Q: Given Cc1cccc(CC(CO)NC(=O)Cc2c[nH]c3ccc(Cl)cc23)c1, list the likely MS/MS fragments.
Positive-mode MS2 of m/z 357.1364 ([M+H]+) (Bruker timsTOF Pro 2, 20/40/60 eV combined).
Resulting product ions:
mz,intensity,formula
77.0388,5,C6H5+
79.0545,5,C6H7+
91.0545,10,C7H7+
105.0703,90,C8H9+
116.0626,5,C9H8+
119.0859,4,C9H11+
128.0500,12,C9H6N+
131.0861,47,C10H11+
148.1128,18,C10H14N+
164.0269,100,C9H7ClN+
166.1234,57,C10H16NO+
339.1258,15,C20H20ClN2O+
357.1367,31,C20H22ClN2O2+
Collision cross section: 178.7
